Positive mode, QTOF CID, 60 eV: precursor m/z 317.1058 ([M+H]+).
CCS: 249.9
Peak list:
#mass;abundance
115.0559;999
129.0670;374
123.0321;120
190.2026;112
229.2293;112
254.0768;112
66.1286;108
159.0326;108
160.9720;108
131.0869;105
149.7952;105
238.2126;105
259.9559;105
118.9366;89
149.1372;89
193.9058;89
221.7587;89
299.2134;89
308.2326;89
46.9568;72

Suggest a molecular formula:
C17H17ClN2O2
Enter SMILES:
O=C(NC1(c2ccc(Cl)cc2)CCC1)c1ncoc1C1CC1
